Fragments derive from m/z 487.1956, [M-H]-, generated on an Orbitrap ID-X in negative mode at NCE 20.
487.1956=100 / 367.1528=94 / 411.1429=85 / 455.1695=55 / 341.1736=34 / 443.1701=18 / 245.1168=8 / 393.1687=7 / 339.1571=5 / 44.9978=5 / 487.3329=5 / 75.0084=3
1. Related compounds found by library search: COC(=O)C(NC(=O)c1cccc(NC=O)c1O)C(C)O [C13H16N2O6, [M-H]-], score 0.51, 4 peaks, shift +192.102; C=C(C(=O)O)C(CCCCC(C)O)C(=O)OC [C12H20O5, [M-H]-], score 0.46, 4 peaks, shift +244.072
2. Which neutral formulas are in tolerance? C29H30FN2O2P (0.0 ppm), C17H38Cl2N8S2 (-1.9 ppm), C26H32O9 (-3.6 ppm); 138 CHNOPSFCl formulas within 5 ppm
3. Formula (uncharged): C26H32O9
4. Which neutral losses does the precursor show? CH4O (methanol) to 455.1695
5. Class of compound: Lipids and lipid-like molecules > Steroids and steroid derivatives > Steroid lactones
6. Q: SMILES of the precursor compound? C=C1CC2C3(C)C(=C(O)C(=O)C2(C)C2(C(=O)OC)C(=O)C(C)OC(=O)C12C)C(C)(C)C(=O)CC3O
